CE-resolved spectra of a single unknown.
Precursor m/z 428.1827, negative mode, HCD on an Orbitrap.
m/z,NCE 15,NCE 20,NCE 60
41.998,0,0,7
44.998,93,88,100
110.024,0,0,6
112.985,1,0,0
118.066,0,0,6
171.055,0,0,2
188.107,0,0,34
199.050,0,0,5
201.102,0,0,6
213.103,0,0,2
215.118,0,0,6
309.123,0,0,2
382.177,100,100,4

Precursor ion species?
[M+HCOO]-
Which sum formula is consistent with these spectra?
C21H25N3O4
Elucidated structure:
CCCC(=O)Nc1ccc2c(c1)CN(C(=O)c1ccco1)C(C(=O)N(C)C)C2
Record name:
7-BUTANAMIDO-2-(FURAN-2-CARBONYL)-N,N-DIMETHYL-1,2,3,4-TETRAHYDROISOQUINOLINE-3-CARBOXAMIDE
